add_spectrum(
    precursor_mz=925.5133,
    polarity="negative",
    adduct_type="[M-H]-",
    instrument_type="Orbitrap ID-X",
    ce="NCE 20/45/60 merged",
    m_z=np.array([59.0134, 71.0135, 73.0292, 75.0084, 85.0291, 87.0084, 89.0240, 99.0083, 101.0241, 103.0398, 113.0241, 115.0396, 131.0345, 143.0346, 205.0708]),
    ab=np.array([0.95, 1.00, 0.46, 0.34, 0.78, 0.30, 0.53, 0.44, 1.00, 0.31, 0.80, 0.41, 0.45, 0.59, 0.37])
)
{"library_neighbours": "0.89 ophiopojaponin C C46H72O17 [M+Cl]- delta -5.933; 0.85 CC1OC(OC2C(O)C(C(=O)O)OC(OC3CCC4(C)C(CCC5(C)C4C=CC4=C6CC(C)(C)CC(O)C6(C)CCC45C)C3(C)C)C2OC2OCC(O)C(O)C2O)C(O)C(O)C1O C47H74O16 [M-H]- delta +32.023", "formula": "C48H78O17", "fragments": "113.0241 C5H5O3-; 101.0241 C4H5O3-; 85.0291 C4H5O2-; 71.0135 C3H3O2-; 59.0134 C2H3O2-", "smiles": "C1(O)C(O)C(C)OC(OC2C(OC3C(OC4CCC5(C)C(CCC6(C)C5CC=C5C7CC(C)(C)CC(O)C7(C)CCC56C)C4(C)C)OC(C(=O)O)C(O)C3O)OC(CO)C(O)C2O)C1O", "reported_from": "Pueraria montana, Abrus precatorius"}
